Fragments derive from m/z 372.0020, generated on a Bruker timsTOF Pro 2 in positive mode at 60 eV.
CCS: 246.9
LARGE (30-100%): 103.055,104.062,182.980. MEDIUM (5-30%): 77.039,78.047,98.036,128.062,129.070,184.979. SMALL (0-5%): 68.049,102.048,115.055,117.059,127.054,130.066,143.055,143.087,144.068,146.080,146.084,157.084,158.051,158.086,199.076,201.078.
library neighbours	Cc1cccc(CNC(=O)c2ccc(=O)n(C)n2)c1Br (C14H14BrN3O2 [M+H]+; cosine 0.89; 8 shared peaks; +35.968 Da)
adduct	[M+H]+
formula	C13H14BrN3O3S
diagnostic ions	77.039 = phenyl
smiles	C(=C)Cn1c(S(=O)(=O)Cc2ccc(Br)cc2C)n[nH]c1=O
name	3-[(4-bromo-2-methylphenyl)methanesulfonyl]-4-(prop-2-en-1-yl)-4,5-dihydro-1H-1,2,4-triazol-5-one
